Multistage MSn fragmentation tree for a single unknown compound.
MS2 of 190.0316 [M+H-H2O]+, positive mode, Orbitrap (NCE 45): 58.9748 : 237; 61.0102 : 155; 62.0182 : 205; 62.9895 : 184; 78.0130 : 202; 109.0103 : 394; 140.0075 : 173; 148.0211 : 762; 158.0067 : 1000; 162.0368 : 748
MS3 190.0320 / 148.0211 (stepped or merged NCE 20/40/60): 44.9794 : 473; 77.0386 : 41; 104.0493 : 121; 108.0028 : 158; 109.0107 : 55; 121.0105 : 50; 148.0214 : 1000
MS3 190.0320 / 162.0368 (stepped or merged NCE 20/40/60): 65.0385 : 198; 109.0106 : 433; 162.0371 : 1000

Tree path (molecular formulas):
C10H8NOS+, minus C2H2O gives C8H6NS+
C10H8NOS+, minus CO gives C9H8NS+
FORMULA: C10H9NO2S
SMILES: O=C(O)CCc1nc2ccccc2s1
